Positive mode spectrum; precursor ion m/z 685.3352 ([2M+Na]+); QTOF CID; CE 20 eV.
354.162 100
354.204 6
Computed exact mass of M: 331.1718. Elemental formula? C18H25N3OS. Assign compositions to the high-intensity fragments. 354.162 C18H25N3NaOS+.
